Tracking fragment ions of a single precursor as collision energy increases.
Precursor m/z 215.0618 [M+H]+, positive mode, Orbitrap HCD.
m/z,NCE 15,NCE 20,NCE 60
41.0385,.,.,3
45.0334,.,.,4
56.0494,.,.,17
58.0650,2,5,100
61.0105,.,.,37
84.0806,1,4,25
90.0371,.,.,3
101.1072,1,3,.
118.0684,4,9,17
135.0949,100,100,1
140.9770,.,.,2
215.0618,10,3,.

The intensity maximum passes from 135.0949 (C5H15N2S+) at low energy to 58.0650 (C3H8N+) at high energy.
fragments: 135.0949 C5H15N2S+, 118.0684 C5H12NS+, 84.0806 C5H10N+, 61.0105 C2H5S+, 58.0650 C3H8N+, 56.0494 C3H6N+
formula: C5H15N2O3PS
smiles: NCCCNCCSP(=O)(O)O
name: amifostine
